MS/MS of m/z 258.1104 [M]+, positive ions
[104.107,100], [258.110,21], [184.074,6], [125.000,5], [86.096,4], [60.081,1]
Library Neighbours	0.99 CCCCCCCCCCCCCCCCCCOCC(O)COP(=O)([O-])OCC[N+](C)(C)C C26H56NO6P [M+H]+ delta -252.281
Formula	C8H21NO6P+
Diagnostic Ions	184.074 = phosphocholine head group, 104.107 = choline
Class	Glycerophosphocholines
Np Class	Fatty acids; Glycerophospholipids
Groups	alcohol, quaternary ammonium, phosphate
Name	Choline Alfoscerate
Smiles	O(CC[N+](C)(C)C)P(=O)(O)OCC(O)CO
Reported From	Homo sapiens, Caenorhabditis elegans
Instrument	Orbitrap ID-X
Collision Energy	20% (normalized)
